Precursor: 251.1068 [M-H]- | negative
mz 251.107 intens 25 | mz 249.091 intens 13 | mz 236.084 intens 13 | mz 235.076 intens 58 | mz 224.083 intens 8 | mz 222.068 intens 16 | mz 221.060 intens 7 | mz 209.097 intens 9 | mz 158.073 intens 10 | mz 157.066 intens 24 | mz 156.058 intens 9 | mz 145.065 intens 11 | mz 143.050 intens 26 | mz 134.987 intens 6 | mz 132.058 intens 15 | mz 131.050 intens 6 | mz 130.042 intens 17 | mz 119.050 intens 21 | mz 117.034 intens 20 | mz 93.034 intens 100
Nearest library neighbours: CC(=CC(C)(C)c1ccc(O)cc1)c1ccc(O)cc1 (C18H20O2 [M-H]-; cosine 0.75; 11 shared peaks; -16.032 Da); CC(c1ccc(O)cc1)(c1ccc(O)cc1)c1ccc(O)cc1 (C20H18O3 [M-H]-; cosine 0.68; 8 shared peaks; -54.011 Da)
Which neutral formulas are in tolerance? C12H16F4O (+1.4 ppm), C10H13FN6O (+2.3 ppm), C17H16O2 (-3.8 ppm); 10 CHNOPSFCl formulas within 5 ppm
Which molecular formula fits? C17H16O2
rdbe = 10
How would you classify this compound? Lignans, neolignans and related compounds
Canonical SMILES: C=CC(C=Cc1ccc(O)cc1)c1ccc(O)cc1
Compound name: (-)-nyasol
MS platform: Orbitrap ID-X
Which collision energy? NCE 45%
